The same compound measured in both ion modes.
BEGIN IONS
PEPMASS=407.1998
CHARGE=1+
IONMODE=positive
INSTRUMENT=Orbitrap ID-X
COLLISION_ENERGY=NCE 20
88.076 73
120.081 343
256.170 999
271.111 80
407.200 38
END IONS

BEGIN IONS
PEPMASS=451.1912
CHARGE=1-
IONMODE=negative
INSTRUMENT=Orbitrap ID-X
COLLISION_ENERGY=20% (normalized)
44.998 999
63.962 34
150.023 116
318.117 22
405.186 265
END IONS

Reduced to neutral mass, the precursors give 406.1925 from 407.1998 as [M+H]+; 406.1930 from 451.1912 as [M+HCOO]-.
Formula: C21H30N2O4S
Fragments: from the [M+HCOO]- precursor, 405.186 C21H29N2O4S-, 150.023 C4H8NO3S-, 63.962 O2S-
Smiles: O=C(CC1CC2CCC1C2)NCc1ccccc1CS(=O)(=O)N1CCOCC1
